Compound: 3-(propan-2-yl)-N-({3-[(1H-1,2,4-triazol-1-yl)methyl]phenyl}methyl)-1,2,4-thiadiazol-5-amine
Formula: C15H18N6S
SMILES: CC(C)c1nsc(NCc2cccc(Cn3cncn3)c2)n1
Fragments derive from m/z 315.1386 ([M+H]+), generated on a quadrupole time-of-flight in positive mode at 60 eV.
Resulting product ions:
Tall, > 30 %: 77.040 [C6H5+]	103.055 [C8H7+]	105.071 [C8H9+] | Medium, 5–30 %: 79.055 [C6H7+]	91.055 [C7H7+]	115.055	116.050 [C8H6N+]	117.060	118.066 [C8H8N+]	143.074	144.071	172.088 [C10H10N3+]
